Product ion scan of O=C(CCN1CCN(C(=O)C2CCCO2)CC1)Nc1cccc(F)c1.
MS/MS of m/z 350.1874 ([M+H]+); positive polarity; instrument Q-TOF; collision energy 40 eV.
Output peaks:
(70.065 22)
(71.049 209)
(98.084 46)
(99.092 404)
(101.108 24)
(142.087 65)
(154.086 41)
(169.134 114)
(197.129 999)
CCS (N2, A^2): 191.1
